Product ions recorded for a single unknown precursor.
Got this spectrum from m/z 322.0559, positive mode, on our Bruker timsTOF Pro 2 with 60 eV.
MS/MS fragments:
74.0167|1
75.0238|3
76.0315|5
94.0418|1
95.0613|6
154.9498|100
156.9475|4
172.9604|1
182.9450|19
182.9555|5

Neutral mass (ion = [M+H]+): 322.0559 - 1.0073 = 321.0486 Da.
Allowing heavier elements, C14H16BrN3O fits at +3.0 ppm (RDBE 8).
So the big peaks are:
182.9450 C7H4BrO+, loss of C7H13N3
154.9498 C6H4Br+, loss of C8H13N3O
95.0613 C5H7N2+, loss of C9H10BrNO
76.0315 C6H4+, loss of C8H13BrN3O
Verdict: Cn1cc(CCCNC(=O)c2cccc(Br)c2)cn1 (formula C14H16BrN3O).
